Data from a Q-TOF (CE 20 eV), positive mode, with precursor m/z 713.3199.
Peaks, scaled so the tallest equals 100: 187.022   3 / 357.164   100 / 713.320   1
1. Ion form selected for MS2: [2M+H]+
2. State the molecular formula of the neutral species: C20H24N2O2S
3. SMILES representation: CC(C)(C)C1NC(=O)CCC1NC(=O)c1ccc(-c2ccccc2)s1
